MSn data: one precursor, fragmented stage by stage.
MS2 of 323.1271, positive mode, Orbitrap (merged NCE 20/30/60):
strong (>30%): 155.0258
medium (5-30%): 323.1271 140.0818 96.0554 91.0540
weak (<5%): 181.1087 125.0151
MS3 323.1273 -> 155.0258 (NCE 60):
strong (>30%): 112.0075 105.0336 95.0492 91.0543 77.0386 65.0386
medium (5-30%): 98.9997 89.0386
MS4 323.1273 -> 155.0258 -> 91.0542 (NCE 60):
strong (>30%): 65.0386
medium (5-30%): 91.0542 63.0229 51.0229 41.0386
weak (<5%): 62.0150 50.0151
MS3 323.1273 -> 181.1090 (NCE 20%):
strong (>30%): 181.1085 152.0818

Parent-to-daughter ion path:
C15H20ClN4O2+ -(C7H12N4O)-> C8H8ClO+ -(CHClO)-> C7H7+
C15H20ClN4O2+ -(C7H7ClO)-> C8H13N4O+
Identify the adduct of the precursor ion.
[M+H]+
Formula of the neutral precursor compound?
C15H19ClN4O2
SMILES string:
COc1ccc(CNCc2nnc3n2CCOCC3)c(Cl)c1
